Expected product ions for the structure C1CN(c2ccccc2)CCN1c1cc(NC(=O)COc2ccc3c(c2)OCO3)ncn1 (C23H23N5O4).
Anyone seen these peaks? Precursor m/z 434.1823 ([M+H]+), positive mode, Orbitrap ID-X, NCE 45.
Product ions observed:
296.1508/0.40 (C16H18N5O+)
256.1556/0.60 (C14H18N5+)
177.0772/0.25 (C8H9N4O+)
165.0771/1.00 (C7H9N4O+)
145.0886/0.29 (C10H11N+)
137.0822/0.46 (C6H9N4+)
133.0886/0.28 (C9H11N+)
123.0665/0.32 (C5H7N4+)
